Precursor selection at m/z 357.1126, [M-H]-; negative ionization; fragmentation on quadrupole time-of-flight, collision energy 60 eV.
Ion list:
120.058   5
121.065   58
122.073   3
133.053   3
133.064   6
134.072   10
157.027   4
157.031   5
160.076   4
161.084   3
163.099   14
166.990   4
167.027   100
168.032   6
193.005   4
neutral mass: 358.1197
candidate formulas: C18H19ClN4O2 (+0.6 ppm), C9H20F5N4O3P (+1.6 ppm), C13H22ClF3N4S (-2.0 ppm), C10H23ClN6O4S (+2.4 ppm); 94 CHNOPSFCl formulas within 10 ppm
formula: C18H19ClN4O2
precursor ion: C18H18ClN4O2-
rdbe: 11
smiles: O=C(C1CCOc2ccc(Cl)cc21)N1CCn2c(nnc2C2CC2)C1
